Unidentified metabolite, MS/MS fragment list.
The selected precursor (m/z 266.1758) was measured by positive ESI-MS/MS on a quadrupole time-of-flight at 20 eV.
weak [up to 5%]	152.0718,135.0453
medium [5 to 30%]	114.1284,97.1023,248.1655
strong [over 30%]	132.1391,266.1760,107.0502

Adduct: [M+H]+
Neutral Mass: 265.1678
Precursor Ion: C15H24NO3+
Fragments: 248.1655 C15H22NO2+; 132.1391 C7H18NO+; 114.1284 C7H16N+; 107.0502 C7H7O+; 97.1023 C7H13+
Neutral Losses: H2O (water) to 248.1655
Formula: C15H23NO3
Rdbe: 5
Groups: amide, phenol, alcohol, benzene ring
Name: N-(1-hydroxy-4,4-dimethylpentan-2-yl)-2-(2-hydroxyphenyl)acetamide
Smiles: CC(C)(C)CC(CO)NC(=O)Cc1ccccc1O
